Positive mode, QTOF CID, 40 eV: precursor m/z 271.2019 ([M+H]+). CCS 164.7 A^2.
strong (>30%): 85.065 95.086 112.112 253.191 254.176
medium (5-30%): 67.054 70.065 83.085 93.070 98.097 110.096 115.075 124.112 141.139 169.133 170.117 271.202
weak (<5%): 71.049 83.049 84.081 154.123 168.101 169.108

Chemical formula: C14H26N2O3. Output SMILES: CC1CCCNC1CNC(=O)COCC1CCCO1. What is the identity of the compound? N-[(3-methylpiperidin-2-yl)methyl]-2-[(oxolan-2-yl)methoxy]acetamide.
